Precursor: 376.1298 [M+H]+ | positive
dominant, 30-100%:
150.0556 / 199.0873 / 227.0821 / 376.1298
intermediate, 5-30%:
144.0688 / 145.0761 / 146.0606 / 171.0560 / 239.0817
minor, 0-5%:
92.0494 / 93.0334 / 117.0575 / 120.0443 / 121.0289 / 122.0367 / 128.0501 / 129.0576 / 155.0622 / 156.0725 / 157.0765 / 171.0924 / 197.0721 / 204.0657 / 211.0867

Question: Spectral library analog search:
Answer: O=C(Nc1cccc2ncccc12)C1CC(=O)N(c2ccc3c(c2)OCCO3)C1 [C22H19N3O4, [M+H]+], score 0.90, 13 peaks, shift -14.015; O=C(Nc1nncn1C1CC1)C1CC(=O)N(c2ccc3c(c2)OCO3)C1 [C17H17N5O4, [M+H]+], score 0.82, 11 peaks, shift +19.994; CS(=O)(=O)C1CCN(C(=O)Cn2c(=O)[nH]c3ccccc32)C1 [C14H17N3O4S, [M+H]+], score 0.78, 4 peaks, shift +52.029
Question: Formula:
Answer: C21H17N3O4
Question: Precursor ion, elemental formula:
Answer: C21H18N3O4+
Question: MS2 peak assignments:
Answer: 227.0821 C13H11N2O2+, 199.0873 C12H11N2O+, 171.0560 C10H7N2O+, 150.0556 C8H8NO2+, 144.0688 C9H8N2+
Question: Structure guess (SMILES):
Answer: O=C(Nc1cccc2cnccc12)C1CC(=O)N(c2ccc3c(c2)OCO3)C1
Question: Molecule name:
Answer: 1-(1,3-dioxaindan-5-yl)-N-(isoquinolin-5-yl)-5-oxopyrrolidine-3-carboxamide
Question: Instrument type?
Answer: Bruker timsTOF Pro 2
Question: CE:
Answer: stepped 20/40/60 eV
Question: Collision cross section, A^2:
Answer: 190.3
